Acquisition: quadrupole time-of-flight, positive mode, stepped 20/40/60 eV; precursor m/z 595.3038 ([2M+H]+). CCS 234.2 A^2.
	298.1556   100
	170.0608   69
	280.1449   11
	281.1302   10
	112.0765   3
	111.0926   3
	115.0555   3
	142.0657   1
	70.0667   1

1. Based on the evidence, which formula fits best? C17H19N3O2
2. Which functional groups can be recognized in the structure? amide, lactam, nitrile, benzene ring
3. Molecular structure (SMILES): C1CC(=O)NC(C)C1NC(=O)c1ccc(C2(C#N)CC2)cc1
